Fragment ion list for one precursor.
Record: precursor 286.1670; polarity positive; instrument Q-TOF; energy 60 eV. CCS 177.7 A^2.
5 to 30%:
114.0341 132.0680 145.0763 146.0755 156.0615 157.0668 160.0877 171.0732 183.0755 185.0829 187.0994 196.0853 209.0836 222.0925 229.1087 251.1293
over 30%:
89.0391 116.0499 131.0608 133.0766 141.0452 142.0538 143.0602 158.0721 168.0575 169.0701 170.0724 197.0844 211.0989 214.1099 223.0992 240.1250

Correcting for [M+H]+, the parent compound comes out at 286.1670 - 1.0073 = 285.1597 Da.
14 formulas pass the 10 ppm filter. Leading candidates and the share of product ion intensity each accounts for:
C12H20FN5O2 -1.3 ppm, 44%
C7H21ClFN9 +1.7 ppm, 42%
C15H19N5O +2.7 ppm, 74%
C13H24N3O2P -3.1 ppm, 56%
Of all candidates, C15H19N5O explains the product ions best (+2.7 ppm, RDBE 9).
Annotated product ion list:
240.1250 C13H14N5+, loss of C2H6O
223.0992 C13H11N4+, loss of C2H9NO
214.1099 C11H12N5+, loss of C4H8O
197.0844 C11H9N4+, loss of C4H11NO
170.0724 C10H8N3+, loss of C5H12N2O
168.0575 C10H6N3+, loss of C5H14N2O
143.0602 C9H7N2+, loss of C6H13N3O
Observed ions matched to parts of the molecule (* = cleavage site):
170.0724 *c1cc(C)c(-c2cnc(*)nc2)cn1
168.0575 *c1cc(C)c(-c2cnc(*)nc2)cn1
ID: Cc1cc(N)ncc1-c1cnc(N2CCCC(O)C2)nc1  FORMULA: C15H19N5O
